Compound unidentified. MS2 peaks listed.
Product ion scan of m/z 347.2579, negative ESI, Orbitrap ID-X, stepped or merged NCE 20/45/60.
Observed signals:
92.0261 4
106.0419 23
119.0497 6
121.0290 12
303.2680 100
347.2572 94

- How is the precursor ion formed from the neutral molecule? [M-H]-
- Molecular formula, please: C22H36O3
- Identify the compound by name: Anacardic acid
- Elucidated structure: C(CCCCCCCCCC)CCCCc1cccc(O)c1C(=O)O
- What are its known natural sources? Anacardium occidentale, Ginkgo biloba, Rhus chinensis, Amphipterygium adstringens and 1 more
